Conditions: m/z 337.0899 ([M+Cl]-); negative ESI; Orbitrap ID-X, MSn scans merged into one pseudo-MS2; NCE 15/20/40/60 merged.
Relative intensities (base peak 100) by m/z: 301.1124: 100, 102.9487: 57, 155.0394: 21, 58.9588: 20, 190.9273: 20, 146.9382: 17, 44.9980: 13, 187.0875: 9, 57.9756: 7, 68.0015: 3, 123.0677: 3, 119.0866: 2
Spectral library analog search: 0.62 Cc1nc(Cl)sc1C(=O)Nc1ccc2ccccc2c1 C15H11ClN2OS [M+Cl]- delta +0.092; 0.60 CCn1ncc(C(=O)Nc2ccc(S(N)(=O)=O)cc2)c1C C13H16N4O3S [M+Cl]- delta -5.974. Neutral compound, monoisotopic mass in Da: 302.1201. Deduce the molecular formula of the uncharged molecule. C15H18N4OS. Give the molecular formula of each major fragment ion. 301.1124 C15H17N4OS-; 155.0394 C5H7N4S-. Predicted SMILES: CCC(C(=O)Nc1nnc2n1CCCS2)c1ccccc1. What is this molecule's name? 2-phenyl-N-{5H,6H,7H-[1,2,4]triazolo[3,4-b][1,3]thiazin-3-yl}butanamide.
